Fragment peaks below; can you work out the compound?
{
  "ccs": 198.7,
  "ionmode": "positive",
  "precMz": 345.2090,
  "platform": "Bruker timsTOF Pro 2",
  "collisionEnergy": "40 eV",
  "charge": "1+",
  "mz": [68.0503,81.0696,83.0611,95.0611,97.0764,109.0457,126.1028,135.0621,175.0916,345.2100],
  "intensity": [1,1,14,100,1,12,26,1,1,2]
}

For [M+H]+ the neutral molecule weighs 345.2090 - 1.0073 = 344.2017.
For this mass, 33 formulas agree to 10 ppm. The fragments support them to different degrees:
C19H25FN4O +1.4 ppm, 100%
C9H23F3N10O +2.6 ppm, 100%
C12H22F2N10 +5.9 ppm, 100%
Equally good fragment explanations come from C19H25FN4O and C12H22F2N10. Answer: C19H25FN4O, with +1.4 ppm error and RDBE 9.
Here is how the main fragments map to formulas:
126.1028 C6H12N3+, loss of C13H14FNO
109.0457 C7H6F+, loss of C12H20N4O; fluorobenzyl
83.0611 C4H7N2+, loss of C15H19FN2O
Cleavage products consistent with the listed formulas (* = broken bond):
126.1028 *N(C)Cc1cnn(C)c1
109.0457 *C(*)c1ccc(F)cc1
83.0611 *c1cnn(C)c1
Formula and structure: C19H25FN4O; CN(Cc1cnn(C)c1)C(=O)NC1CCC(c2ccc(F)cc2)CC1
